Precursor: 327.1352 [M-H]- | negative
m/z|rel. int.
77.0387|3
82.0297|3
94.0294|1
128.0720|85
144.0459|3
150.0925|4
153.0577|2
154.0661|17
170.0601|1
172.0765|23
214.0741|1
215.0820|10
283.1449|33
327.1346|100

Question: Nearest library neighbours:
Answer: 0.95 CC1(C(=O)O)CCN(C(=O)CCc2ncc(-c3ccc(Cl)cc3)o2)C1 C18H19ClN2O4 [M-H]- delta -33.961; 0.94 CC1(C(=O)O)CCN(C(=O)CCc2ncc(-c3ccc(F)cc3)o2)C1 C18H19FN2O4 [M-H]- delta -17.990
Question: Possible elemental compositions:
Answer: C18H20N2O4 (+0.5 ppm), C12H29N2O2PS2 (+5.1 ppm), C15H30Cl2OS (+9.2 ppm); 52 CHNOPSFCl formulas within 10 ppm
Question: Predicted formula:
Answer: C18H20N2O4
Question: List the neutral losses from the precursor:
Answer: CO2 (carbon dioxide) to 283.1449
Question: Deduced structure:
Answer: O=C(O)C1CCCN(C(=O)CCc2ncc(-c3ccccc3)o2)C1
Question: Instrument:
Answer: Bruker timsTOF Pro 2
Question: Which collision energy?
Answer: stepped 20/40/60 eV
Question: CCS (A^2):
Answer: 177.4
